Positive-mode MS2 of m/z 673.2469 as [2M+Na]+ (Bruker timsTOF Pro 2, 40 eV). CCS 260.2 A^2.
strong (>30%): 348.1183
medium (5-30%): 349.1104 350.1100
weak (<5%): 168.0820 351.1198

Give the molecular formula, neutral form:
C15H23N3OS2
Which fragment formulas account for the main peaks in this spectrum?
348.1183 C15H23N3NaOS2+, 168.0820 C7H15NNaS+
Connectivity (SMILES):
CSC1CCCCC1NC(=O)NC(c1nccs1)C1CC1
